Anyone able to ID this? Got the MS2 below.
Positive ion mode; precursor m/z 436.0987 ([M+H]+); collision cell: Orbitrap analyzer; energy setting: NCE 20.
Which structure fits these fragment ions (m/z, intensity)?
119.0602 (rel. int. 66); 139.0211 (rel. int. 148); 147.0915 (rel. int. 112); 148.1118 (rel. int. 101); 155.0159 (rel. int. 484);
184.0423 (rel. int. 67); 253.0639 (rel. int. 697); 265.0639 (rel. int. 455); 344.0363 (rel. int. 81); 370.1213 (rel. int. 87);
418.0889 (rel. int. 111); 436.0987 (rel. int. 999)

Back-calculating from [M+H]+, 436.0987 - 1.0073 yields a neutral mass of 435.0914 Da.
Considering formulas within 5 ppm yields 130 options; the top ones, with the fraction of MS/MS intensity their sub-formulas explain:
C13H19F5N5O2PS -0.7 ppm, 100%
C21H18N5O2PS -1.1 ppm, 100%
C19H21N3O5S2 -1.9 ppm, 100%
Equal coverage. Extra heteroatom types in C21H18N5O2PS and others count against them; C19H21N3O5S2 stands (-1.9 ppm, RDBE 11).
Subformula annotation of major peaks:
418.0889 C19H20N3O4S2+, loss of water (H2O)
344.0363 C12H14N3O5S2+, loss of C7H8
265.0639 C12H13N2O3S+, loss of C7H9NO2S
253.0639 C11H13N2O3S+, loss of C8H9NO2S
184.0423 C8H10NO2S+, loss of C11H12N2O3S
155.0159 C7H7O2S+, loss of C12H15N3O3S
139.0211 C7H7OS+, loss of C12H15N3O4S
Thus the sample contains 4-METHYL-N-(2-{3-[(4-METHYLBENZENESULFONYL)METHYL]-1,2,4-OXADIAZOL-5-YL}ETHYL)BENZENE-1-SULFONAMIDE (C19H21N3O5S2), drawn as o1nc(CS(=O)(=O)c2ccc(C)cc2)nc1CCNS(=O)(=O)c1ccc(C)cc1.
